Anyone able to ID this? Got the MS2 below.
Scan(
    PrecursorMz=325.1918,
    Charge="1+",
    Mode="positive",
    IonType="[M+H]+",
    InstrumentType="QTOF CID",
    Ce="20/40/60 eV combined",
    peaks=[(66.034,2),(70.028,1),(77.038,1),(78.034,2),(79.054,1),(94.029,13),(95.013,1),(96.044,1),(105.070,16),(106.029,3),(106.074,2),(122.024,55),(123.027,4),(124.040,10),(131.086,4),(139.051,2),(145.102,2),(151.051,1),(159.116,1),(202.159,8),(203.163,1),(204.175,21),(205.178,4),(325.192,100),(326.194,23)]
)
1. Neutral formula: C20H24N2O2
2. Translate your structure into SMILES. Cc1ccc(CCC2CCN(C(=O)c3ccc(O)nc3)CC2)cc1
